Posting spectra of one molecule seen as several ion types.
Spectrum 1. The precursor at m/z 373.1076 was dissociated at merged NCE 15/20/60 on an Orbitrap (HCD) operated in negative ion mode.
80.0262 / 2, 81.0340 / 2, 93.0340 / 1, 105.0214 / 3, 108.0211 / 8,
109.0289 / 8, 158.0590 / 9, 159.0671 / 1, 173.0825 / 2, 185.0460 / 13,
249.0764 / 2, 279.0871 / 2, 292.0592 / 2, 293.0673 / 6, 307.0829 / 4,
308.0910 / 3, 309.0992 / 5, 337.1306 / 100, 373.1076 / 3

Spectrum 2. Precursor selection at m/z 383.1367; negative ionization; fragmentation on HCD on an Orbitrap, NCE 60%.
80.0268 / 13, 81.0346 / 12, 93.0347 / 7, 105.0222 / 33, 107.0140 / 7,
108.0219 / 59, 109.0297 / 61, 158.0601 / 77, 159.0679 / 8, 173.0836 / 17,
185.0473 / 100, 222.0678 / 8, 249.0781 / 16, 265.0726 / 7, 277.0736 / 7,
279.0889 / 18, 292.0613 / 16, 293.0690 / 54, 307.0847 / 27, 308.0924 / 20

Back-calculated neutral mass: 338.1382 from 373.1076 as [M+Cl]-, 338.1385 from 383.1367 as [M+HCOO]-.
1. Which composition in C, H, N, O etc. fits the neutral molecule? C18H18N4O3
2. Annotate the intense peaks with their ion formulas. from the [M+Cl]- precursor, 337.1306 C18H17N4O3-, 309.0992 C16H13N4O3-, 293.0673 C15H9N4O3-, 185.0460 C9H5N4O-, 158.0590 C8H6N4-
3. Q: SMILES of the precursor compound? CCOc1ccc(C(=O)Nc2cccc(-c3ncn[nH]3)c2)cc1OC
